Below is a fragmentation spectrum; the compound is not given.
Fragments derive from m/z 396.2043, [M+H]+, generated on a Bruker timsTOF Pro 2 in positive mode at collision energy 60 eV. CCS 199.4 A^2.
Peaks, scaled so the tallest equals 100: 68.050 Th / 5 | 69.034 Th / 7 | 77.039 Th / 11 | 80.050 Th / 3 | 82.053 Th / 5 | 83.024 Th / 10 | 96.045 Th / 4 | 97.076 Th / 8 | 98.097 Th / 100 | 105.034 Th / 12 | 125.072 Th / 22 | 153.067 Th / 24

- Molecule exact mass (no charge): 395.1957
- Formula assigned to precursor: C21H26N5O3+
- Fragment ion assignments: 153.067 C7H9N2O2+, 125.072 C6H9N2O+, 98.097 C6H12N+
- Fragment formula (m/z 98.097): C6H12N+
- Identify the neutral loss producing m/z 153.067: C14H17N3O
- Any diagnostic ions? 77.039 = phenyl
- Elemental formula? C21H25N5O3
- What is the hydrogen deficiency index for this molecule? 12
- Which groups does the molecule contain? amide, benzene ring
- Translate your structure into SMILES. Cc1noc(CCCC(=O)N2CCCCCC2c2noc(-c3ccccc3)n2)n1
- Molecule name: 4-(3-methyl-1,2,4-oxadiazol-5-yl)-1-[2-(5-phenyl-1,2,4-oxadiazol-3-yl)azepan-1-yl]butan-1-one
